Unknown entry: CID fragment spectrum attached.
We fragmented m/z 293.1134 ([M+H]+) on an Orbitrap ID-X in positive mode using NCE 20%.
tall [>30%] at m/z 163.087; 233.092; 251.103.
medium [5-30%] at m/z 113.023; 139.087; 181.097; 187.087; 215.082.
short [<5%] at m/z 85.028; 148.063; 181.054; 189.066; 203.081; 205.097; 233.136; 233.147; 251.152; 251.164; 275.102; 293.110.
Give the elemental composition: C14H16N2O5. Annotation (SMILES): COc1ccc(NC(C)=O)c(NC(=O)C2CC2C(=O)O)c1.
